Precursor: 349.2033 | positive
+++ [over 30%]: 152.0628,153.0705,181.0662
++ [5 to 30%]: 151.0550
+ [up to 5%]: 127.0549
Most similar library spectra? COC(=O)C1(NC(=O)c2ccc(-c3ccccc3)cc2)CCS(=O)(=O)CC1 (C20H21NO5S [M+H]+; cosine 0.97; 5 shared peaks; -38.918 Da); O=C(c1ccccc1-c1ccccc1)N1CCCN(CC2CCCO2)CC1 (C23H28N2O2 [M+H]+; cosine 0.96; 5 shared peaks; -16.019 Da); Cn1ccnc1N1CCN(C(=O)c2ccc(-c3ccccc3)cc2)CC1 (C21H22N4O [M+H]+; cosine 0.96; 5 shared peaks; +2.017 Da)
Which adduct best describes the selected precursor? [M+H]+
Give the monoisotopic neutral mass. 348.1950
Which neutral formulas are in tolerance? C21H24N4O (+2.9 ppm), C11H22F2N10O (+4.1 ppm), C16H30FN2O3P (-5.1 ppm), C10H24N10O4 (-6.2 ppm); 32 CHNOPSFCl formulas within 10 ppm
What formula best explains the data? C21H24N4O
Fragment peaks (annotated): 181.0662 C13H9O+, 153.0705 C12H9+, 152.0628 C12H8+
Which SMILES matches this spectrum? CN(C)C(CNC(=O)c1ccc(-c2ccccc2)cc1)c1cnn(C)c1
Name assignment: N-[2-(dimethylamino)-2-(1-methyl-1H-pyrazol-4-yl)ethyl]-[1,1'-biphenyl]-4-carboxamide
Instrument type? Bruker timsTOF Pro 2
Which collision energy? 60 eV
CCS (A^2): 195.9
